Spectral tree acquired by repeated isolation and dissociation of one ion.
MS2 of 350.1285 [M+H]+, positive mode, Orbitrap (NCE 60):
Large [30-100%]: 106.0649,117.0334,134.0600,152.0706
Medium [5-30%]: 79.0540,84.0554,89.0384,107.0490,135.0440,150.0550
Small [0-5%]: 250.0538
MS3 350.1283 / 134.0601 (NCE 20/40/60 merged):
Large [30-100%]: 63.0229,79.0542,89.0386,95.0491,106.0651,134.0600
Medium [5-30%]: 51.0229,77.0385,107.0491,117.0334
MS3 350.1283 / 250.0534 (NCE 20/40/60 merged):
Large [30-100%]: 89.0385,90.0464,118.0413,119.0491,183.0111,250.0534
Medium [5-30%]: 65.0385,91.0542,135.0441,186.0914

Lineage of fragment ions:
C15H20N5O3S+, minus C7H12N4O2S gives C8H8NO+
C15H20N5O3S+, minus C3H8N4 gives C12H12NO3S+
MolecularFormula:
C15H19N5O3S
Enter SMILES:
Cc1ccc(S(=O)(=O)N2CCCC2c2nncn2C)cc1C(N)=O
